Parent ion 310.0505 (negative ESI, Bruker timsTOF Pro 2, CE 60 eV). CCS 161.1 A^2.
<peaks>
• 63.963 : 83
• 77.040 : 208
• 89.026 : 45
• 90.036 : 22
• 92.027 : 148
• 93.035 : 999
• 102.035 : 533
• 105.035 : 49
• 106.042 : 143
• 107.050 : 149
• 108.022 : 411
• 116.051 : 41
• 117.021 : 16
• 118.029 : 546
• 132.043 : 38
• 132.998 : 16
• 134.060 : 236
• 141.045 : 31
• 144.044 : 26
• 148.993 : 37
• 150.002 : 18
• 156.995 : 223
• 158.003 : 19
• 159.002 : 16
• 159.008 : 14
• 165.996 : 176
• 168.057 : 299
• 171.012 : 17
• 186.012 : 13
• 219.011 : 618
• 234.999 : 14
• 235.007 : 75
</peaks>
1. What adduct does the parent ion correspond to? [M-H]-
2. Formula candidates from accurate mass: C12H13N3O5S (+0.6 ppm), C12H19ClFNOS2 (-0.9 ppm), C15H10ClN5O (+1.2 ppm), C16H13N3S2 (+8.6 ppm); 69 CHNOPSFCl formulas within 10 ppm
3. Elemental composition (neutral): C12H13N3O5S
4. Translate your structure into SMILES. COc1ccccc1S(=O)(=O)Nc1cnn(C)c1C(=O)O
